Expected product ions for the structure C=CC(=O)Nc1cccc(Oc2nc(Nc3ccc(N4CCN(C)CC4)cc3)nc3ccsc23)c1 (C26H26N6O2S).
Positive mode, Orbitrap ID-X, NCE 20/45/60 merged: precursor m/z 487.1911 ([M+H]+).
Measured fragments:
m_z <- c(55.0175, 58.0648, 70.0647, 72.0803, 110.0595, 117.0567, 119.0724, 242.0379, 266.0377, 268.0534, 331.0647, 487.1907)
relInt <- c(11, 26, 24, 9, 13, 11, 11, 10, 23, 12, 10, 100)
annotation <- c("C3H3O+", "C3H8N+", "C4H8N+", "C4H10N+", "C6H8NO+", "C8H7N+", "C8H9N+", "C12H8N3OS+", "C14H8N3OS+", "C14H10N3OS+", "C18H11N4OS+", "C26H27N6O2S+")
